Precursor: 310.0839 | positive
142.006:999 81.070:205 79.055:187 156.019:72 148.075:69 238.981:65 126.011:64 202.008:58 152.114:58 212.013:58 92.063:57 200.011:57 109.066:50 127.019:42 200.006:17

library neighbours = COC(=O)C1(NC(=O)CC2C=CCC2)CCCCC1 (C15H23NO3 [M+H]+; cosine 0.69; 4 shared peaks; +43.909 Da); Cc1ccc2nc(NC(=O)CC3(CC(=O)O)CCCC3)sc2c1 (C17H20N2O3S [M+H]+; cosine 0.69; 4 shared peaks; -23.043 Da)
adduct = [M+H-CH3OH]+
formula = C16H20ClNO5
smiles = COC1(C(=O)Nc2ccc(OCC(=O)O)c(Cl)c2)CCCCC1
name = 2-[2-chloro-4-(1-methoxycyclohexaneamido)phenoxy]acetic acid
instrument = Bruker timsTOF Pro 2
collision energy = 40 eV
ccs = 176.1
